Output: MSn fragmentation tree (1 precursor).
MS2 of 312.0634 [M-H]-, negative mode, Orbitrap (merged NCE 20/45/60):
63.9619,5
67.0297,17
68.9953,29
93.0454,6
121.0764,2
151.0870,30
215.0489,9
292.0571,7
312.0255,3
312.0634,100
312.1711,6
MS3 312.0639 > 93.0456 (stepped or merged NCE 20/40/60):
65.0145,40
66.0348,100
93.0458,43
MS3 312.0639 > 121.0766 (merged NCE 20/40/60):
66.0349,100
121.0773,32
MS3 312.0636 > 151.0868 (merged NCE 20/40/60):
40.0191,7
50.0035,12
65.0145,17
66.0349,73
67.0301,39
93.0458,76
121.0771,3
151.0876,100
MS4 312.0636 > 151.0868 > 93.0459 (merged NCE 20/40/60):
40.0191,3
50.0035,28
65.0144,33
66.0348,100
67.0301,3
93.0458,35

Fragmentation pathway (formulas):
C10H13F3N3O3S- -(C5H8F3NO3S)-> C5H5N2-
C10H13F3N3O3S- -(C3H4F3NO3S)-> C7H9N2-
C10H13F3N3O3S- -(C2H2F3NO2S)-> C8H11N2O- -(C3H6O)-> C5H5N2-
1. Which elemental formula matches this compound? C10H14F3N3O3S
2. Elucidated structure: C1COCCC1n1cc(S(=O)(=O)NCC(F)(F)F)cn1
